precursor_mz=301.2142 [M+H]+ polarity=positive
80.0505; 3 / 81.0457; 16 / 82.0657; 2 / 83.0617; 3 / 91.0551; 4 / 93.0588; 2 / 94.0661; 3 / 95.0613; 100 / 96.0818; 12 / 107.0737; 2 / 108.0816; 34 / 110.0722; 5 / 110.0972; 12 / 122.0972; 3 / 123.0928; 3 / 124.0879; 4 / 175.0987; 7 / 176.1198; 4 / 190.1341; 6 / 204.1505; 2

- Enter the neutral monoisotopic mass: 300.2062
- Formula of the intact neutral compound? C16H24N6
- Which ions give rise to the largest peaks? 190.1341 C11H16N3+, 175.0987 C9H11N4+, 110.0972 C7H12N+, 110.0722 C5H8N3+, 108.0816 C7H10N+, 96.0818 C6H10N+, 95.0613 C5H7N2+, 81.0457 C4H5N2+
- Substructures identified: secondary amine, tertiary amine, piperidine, imidazole, pyrazole
- Give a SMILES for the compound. Cn1ccnc1CN(Cc1cc[nH]n1)C1CC12CCNCC2
- What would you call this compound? N-[(1-methyl-1H-imidazol-2-yl)methyl]-N-[(1H-pyrazol-3-yl)methyl]-6-azaspiro[2.5]octan-1-amine
- Instrument: Bruker timsTOF Pro 2
- CE: 40 eV
- CCS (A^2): 170.8
